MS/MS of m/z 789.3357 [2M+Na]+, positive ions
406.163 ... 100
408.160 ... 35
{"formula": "C17H26ClN5O3", "instrument": "Bruker timsTOF Pro 2", "collision_energy": "stepped 20/40/60 eV", "ccs": "277.6"}
